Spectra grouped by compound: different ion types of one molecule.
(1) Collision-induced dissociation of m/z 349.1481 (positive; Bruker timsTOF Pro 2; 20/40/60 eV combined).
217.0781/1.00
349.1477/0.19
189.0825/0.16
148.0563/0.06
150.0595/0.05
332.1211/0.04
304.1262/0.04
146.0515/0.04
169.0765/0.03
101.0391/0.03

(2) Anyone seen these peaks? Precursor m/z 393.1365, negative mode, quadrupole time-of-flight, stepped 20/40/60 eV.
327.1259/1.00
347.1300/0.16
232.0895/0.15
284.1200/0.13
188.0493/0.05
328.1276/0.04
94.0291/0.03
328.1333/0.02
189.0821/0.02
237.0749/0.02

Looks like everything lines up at 348.1408 from 349.1481 as [M+H]+, 348.1383 from 393.1365 as [M+HCOO]- neutral.
MolecularFormula:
C17H18F2N4O2
Exercise: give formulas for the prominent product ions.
from the [M+HCOO]- precursor, 347.1300 C17H17F2N4O2-; 327.1259 C17H16FN4O2-; 284.1200 C16H15FN3O-; 232.0895 C12H11FN3O-
Compound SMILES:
Cc1cc(C)n(-c2ccc(C(=O)N3CC(F)CC3C(N)=O)cc2F)n1
